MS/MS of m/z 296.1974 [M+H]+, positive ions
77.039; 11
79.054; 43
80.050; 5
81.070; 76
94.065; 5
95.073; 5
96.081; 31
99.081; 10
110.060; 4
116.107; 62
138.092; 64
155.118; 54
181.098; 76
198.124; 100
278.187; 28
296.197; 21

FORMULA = C15H25N3O3
PRECURSOR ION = C15H26N3O3+
FRAGMENTS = 198.124 C9H16N3O2+; 181.098 C9H13N2O2+; 81.070 C6H9+
RDBE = 5
GROUPS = alcohol; urea
SMILES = Cc1noc(C)c1C(C)CNC(=O)NC1(CCO)CCC1
INSTRUMENT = Bruker timsTOF Pro 2
COLLISION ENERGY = 20/40/60 eV combined
CCS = 164.3
